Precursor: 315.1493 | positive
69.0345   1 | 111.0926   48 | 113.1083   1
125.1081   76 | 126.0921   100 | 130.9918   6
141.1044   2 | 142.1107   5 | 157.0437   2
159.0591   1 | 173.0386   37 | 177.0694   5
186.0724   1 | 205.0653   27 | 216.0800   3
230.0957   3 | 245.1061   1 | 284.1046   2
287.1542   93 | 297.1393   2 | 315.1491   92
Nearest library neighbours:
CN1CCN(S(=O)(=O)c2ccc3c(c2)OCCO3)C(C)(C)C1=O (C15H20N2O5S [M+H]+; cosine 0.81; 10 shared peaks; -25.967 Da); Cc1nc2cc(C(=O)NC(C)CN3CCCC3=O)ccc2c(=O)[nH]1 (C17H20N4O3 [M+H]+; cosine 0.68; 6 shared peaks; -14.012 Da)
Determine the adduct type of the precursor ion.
[M+H]+
What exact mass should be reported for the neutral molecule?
314.1413
Candidate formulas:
C13H22N4O3S (+2.4 ppm), C12H27ClN2O3S (-3.4 ppm), C9H22N4O8 (-5.5 ppm), C15H23ClN2O3 (+7.3 ppm), C17H24ClFO2 (-9.1 ppm); 39 CHNOPSFCl formulas within 10 ppm
Give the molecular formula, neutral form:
C13H22N4O3S
Which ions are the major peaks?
287.1542 C12H23N4O2S+; 126.0921 C7H12NO+; 125.1081 C7H13N2+
Losses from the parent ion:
CO (carbon monoxide) to 287.1542
Resolved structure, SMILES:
CC(C)n1cc(S(=O)(=O)N2CCN(C)C(=O)C2(C)C)cn1
MS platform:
Bruker timsTOF Pro 2
Which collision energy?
20 eV
CCS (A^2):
171.9
